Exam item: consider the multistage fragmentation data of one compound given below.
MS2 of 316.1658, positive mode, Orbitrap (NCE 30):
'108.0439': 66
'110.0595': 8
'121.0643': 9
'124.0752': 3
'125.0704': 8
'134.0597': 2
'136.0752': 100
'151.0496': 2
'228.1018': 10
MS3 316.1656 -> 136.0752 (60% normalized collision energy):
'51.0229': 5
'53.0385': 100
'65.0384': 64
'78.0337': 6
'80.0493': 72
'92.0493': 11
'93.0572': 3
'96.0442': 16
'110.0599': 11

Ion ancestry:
C17H22N3O3+ -(C9H12N2O2)-> C8H10NO+
adduct	[M+H]+
formula	C17H21N3O3
smiles	CCOc1ncccc1CNC(=O)NCc1cccc(OC)c1
name	3-[(2-ETHOXYPYRIDIN-3-YL)METHYL]-1-[(3-METHOXYPHENYL)METHYL]UREA
